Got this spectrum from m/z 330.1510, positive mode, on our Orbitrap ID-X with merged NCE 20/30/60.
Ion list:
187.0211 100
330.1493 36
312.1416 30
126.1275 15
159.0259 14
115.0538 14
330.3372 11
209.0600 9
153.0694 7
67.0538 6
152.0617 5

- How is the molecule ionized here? [M+H]+
- Which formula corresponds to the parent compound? C19H23NO2S
- Report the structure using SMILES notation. O=C(NCC(O)C1CCCCC1)c1ccc(-c2ccsc2)cc1
